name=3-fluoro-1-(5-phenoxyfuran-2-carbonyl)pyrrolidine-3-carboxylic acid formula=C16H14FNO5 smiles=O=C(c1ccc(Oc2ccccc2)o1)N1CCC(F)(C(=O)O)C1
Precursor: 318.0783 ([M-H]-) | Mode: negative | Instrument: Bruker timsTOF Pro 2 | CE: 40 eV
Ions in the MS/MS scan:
180.0465 13
160.0400 12
135.0442 3
93.0350 100
65.0045 63
